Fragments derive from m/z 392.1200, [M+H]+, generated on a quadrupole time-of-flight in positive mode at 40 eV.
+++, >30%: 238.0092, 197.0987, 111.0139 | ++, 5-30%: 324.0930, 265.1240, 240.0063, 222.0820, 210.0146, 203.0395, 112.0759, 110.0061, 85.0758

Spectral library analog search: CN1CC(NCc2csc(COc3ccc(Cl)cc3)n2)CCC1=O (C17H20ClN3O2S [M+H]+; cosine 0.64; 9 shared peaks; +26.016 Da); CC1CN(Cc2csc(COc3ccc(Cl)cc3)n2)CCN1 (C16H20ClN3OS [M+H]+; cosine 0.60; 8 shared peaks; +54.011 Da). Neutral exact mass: 391.1121. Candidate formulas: C19H22ClN3O2S (+1.5 ppm), C13H26FNO7S2 (-1.9 ppm), C13H18FN5O8 (-3.1 ppm); 140 CHNOPSFCl formulas within 10 ppm. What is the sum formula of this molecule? C19H22ClN3O2S. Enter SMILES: O=C(C1CC1)N1CCN(Cc2csc(COc3ccc(Cl)cc3)n2)CC1. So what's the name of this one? 1-({2-[(4-chlorophenoxy)methyl]-1,3-thiazol-4-yl}methyl)-4-cyclopropanecarbonylpiperazine.
